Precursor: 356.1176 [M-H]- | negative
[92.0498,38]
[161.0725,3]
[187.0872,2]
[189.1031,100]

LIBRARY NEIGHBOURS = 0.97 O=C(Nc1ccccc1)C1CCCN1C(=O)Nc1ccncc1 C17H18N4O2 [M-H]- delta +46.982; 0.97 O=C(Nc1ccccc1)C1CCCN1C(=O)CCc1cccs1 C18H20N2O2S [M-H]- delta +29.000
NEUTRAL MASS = 357.1244
FORMULA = C19H20ClN3O2
FRAGMENTS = 189.1031 C11H13N2O-; 161.0725 C9H9N2O-; 92.0498 C6H6N-
SMILES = Cc1c(Cl)cccc1NC(=O)N1CCCC1C(=O)Nc1ccccc1
INSTRUMENT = Bruker timsTOF Pro 2
COLLISION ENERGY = 40 eV
CCS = 206.3
